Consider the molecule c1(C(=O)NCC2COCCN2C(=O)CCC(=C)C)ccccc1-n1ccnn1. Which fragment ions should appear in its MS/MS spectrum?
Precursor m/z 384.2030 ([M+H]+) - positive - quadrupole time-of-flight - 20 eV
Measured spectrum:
peak_mz      intensity    label
100.077      0.04         C5H10NO+
127.088      0.02         C6H11N2O+
140.108      0.02         C8H14NO+
144.045      0.06         C9H6NO+
161.072      0.03         C9H9N2O+
195.150      0.05         C11H19N2O+
196.134      0.53         C11H18NO2+
237.161      0.02
240.102      0.03         C15H14NO2+
242.130      0.04
243.114      0.03         C14H15N2O2+
260.140      0.16
288.146      0.16         C14H18N5O2+
356.197      0.13
384.204      1.00         C20H26N5O3+
